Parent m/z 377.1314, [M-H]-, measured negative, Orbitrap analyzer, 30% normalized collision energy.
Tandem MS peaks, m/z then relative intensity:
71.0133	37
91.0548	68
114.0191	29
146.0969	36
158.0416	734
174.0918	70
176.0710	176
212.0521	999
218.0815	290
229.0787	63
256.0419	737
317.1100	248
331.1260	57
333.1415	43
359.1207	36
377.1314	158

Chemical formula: C19H20F2N2O4. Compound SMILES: O=C(CC(NCCc1ccccc1)C(=O)O)Nc1ccc(OC(F)F)cc1.
